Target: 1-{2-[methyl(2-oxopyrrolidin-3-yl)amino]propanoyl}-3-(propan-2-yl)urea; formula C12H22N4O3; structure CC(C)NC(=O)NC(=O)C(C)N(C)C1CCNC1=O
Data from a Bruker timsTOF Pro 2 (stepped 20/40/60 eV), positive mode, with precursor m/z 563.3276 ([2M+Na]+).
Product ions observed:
141.102(17)
163.084(56)
208.106(5)
234.085(66)
293.159(100)
Ion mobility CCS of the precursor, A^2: 237.5
